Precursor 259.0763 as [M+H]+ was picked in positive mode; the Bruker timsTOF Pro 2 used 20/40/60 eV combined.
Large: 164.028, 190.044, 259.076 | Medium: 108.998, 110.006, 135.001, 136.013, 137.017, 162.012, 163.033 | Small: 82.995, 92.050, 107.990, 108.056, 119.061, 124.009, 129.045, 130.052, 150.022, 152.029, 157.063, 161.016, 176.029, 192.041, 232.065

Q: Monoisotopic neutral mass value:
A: 258.0688
Q: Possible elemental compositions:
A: C12H16Cl2N2 (-0.1 ppm), C11H10N6S (+1.0 ppm), C9H12FN4O2P (+3.2 ppm), C8H11FN6OS (-3.4 ppm); 32 CHNOPSFCl formulas within 10 ppm
Q: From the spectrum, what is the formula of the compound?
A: C11H10N6S
Q: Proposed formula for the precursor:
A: C11H11N6S+
Q: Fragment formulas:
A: 190.044 C9H8N3S+; 164.028 C7H6N3S+; 163.033 C8H7N2S+; 137.017 C6H5N2S+; 135.001 C6H3N2S+
Q: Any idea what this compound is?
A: 1-(1-{thieno[2,3-d]pyrimidin-4-yl}azetidin-3-yl)-1H-1,2,4-triazole
Q: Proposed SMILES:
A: s1ccc2c(N3CC(n4cncn4)C3)ncnc12
